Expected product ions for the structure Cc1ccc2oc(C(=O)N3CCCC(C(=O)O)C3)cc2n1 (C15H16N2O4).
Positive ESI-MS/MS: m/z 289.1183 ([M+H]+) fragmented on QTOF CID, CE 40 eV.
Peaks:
134.0608, int 100 "C8H8NO+"
162.0559, int 53 "C9H8NO2+"
289.1191, int 42 "C15H17N2O4+"
160.0400, int 34 "C9H6NO2+"
106.0662, int 12 "C7H8N+"
104.0504, int 9 "C7H6N+"
84.0822, int 5 "C5H10N+"
128.0715, int 4 "C6H10NO2+"
79.0556, int 4 "C6H7+"
150.0553, int 3
77.0397, int 3 "C6H5+"
243.1140, int 3 "C14H15N2O2+"
